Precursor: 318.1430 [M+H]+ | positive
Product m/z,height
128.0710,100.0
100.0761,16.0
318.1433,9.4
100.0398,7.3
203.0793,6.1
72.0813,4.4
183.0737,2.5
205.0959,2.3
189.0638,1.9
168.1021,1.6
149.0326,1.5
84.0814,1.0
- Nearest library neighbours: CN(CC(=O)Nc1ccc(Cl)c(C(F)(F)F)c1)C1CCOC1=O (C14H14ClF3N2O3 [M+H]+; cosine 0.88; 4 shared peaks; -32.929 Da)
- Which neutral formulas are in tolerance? C16H22ClF2NO (-0.2 ppm), C14H18F3N3O2 (+1.9 ppm), C9H25ClN5O3P (-8.3 ppm); 39 CHNOPSFCl formulas within 10 ppm
- Write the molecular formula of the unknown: C14H18F3N3O2
- State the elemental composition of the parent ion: C14H19F3N3O2+
- Formula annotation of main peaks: 128.0710 C6H10NO2+, 100.0761 C5H10NO+, 100.0398 C4H6NO2+
- Predicted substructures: lactone, tertiary amine, imidazole, trifluoromethyl
- SMILES: O1CCC(N(C)CC2CCc3nc(C(F)(F)F)cn3C2)C1=O
- What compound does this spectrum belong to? 3-[methyl({[2-(trifluoromethyl)-5H,6H,7H,8H-imidazo[1,2-a]pyridin-6-yl]methyl})amino]oxolan-2-one
- Which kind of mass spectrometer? Bruker timsTOF Pro 2
- Energy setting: 40 eV
- CCS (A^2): 163.4
